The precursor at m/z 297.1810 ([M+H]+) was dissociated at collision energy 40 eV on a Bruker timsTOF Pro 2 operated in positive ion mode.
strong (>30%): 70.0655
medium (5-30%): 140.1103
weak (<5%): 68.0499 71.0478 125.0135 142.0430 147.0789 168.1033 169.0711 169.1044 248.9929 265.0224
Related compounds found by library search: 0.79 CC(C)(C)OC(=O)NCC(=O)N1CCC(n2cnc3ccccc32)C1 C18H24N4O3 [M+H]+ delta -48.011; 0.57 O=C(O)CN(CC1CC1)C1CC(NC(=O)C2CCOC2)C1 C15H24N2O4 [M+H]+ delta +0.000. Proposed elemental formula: C15H24N2O4. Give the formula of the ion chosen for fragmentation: C15H25N2O4+. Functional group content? carboxylic acid; amide; piperidine; pyrrolidine. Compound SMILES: C(=O)(O)C1CCCN(C(=O)C2CCCN2C(=O)CCC)C1.
